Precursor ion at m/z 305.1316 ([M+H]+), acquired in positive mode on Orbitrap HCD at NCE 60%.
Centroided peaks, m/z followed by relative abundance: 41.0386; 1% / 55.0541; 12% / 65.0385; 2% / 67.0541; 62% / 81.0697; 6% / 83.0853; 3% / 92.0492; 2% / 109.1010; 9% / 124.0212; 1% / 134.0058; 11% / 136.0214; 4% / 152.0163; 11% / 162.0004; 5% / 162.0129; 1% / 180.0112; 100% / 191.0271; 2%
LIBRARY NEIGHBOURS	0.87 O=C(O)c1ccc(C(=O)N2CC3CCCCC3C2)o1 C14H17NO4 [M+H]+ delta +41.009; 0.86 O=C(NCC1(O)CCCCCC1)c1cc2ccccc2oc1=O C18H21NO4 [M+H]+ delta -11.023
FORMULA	C16H20N2O2S
FRAGMENTS	134.0058 C7H4NS+; 109.1010 C8H13+; 81.0697 C6H9+; 67.0541 C5H7+; 55.0541 C4H7+
GROUPS	amide, alcohol, benzene ring, thiazole
SMILES	C1CCCC(C(O)CNC(=O)c2nc3ccccc3s2)C1
